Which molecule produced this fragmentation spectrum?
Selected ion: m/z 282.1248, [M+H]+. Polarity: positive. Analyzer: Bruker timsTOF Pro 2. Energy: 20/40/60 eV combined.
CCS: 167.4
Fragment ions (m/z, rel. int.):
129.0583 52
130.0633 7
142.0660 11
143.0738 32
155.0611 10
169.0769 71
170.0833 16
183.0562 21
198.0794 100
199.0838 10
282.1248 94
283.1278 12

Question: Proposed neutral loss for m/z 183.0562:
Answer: C5H9NO
Question: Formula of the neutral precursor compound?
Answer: C16H15N3O2
Question: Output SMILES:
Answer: Cc1noc(C)c1N(C)C(=O)c1ccc2ncccc2c1
